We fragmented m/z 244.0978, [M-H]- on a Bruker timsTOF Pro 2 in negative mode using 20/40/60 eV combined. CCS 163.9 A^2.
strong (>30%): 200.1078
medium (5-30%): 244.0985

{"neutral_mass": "245.1052", "precursor_ion": "C14H14NO3-", "fragments": "200.1078 C13H14NO-", "neutral_losses": "CO2 (carbon dioxide) to 200.1078", "formula": "C14H15NO3", "rdbe": "8", "groups": "carboxylic acid; amide; benzene ring", "smiles": "O=C(c1cccc(C(=O)O)c1)N1CCC(=C)CC1"}
